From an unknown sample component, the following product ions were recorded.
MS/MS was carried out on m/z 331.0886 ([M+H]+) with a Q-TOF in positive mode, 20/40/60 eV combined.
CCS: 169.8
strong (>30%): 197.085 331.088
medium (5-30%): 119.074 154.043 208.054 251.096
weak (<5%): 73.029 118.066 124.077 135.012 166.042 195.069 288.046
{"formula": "C14H19ClN2O3S", "smiles": "CS(=O)(=O)CCC(=O)N1CCN(c2cccc(Cl)c2)CC1"}
